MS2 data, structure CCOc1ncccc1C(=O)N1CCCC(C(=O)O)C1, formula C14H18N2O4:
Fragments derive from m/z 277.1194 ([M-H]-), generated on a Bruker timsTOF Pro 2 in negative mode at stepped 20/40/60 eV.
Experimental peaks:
BIG PEAKS [over 30%]: 205.098 [C11H13N2O2-] 94.030 [C5H4NO-] 277.119 [C14H17N2O4-] 233.130 [C13H17N2O2-] | MID-SIZE PEAKS [5 to 30%]: 122.061 [C7H8NO-] | SMALL PEAKS [up to 5%]: 92.051 [C6H6N-] 137.036 [C6H5N2O2-] 150.042 [C7H6N2O2-] 249.089 [C12H13N2O4-]
CCS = 167.9
